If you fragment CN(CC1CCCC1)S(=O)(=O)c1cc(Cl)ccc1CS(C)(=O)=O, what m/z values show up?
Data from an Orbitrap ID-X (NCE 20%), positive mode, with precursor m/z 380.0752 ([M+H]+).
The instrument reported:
83.0850  14 = C6H11+ / 204.9716  22 / 218.0035  15 = C8H9ClNO2S+ / 266.9546  100 = C8H8ClO4S2+ / 297.9972  34 = C9H13ClNO4S2+
